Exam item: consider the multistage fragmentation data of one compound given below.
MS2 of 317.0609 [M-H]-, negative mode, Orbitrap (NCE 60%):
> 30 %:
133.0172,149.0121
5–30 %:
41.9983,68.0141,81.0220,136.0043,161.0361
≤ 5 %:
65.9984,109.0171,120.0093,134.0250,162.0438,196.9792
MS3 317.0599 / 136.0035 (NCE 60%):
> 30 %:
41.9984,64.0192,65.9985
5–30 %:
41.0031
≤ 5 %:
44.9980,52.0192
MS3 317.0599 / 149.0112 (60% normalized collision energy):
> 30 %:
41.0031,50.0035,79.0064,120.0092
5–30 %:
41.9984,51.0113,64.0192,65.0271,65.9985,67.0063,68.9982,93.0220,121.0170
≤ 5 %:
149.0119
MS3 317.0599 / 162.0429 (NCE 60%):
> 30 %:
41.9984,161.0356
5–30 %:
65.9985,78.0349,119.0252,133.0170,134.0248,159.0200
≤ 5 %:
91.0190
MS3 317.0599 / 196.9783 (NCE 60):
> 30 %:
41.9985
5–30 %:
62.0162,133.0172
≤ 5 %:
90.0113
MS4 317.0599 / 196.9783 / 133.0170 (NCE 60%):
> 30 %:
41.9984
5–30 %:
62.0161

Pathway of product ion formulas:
C15H13N2O4S-, minus C8H10N gives C7H3NO4S-, minus O2S gives C7H3NO2-
{"formula": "C15H14N2O4S", "smiles": "CN(Cc1ccccc1)S(=O)(=O)c1ccc2[nH]c(=O)oc2c1"}
